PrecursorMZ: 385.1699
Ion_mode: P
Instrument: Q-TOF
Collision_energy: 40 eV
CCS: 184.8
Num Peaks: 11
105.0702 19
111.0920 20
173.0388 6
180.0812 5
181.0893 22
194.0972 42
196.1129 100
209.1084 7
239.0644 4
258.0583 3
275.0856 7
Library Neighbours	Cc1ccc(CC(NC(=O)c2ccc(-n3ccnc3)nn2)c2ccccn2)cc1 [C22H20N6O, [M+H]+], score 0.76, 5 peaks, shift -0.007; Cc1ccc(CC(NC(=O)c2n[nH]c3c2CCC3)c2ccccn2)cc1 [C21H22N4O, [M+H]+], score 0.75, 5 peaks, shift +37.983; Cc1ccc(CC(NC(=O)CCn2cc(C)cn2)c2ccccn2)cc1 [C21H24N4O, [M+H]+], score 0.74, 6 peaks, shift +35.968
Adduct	[M+H]+
Neutral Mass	384.1620
Formula	C20H24N4O2S
Groups	sulfonamide, benzene ring, pyridine, pyrazole
Name	1,3,5-trimethyl-N-[2-(4-methylphenyl)-1-(pyridin-2-yl)ethyl]-1H-pyrazole-4-sulfonamide
Smiles	Cc1ccc(CC(NS(=O)(=O)c2c(C)nn(C)c2C)c2ccccn2)cc1
